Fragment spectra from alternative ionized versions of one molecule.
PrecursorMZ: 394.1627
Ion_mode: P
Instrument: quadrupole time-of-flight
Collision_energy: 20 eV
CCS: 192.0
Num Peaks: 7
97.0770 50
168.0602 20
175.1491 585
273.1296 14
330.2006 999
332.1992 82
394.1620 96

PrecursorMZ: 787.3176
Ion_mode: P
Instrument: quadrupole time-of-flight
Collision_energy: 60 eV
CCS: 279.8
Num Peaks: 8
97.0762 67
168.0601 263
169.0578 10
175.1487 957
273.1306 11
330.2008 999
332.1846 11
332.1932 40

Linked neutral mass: 393.1554 from 394.1627 as [M+H]+; 393.1552 from 787.3176 as [2M+H]+
formula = C19H27N3O2S2
fragments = from the [2M+H]+ precursor, 175.1487 C13H19+
smiles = Cc1cc(C(C)(C)C)cc(C)c1CS(=O)(=O)c1nnc(N2CCCC2)s1
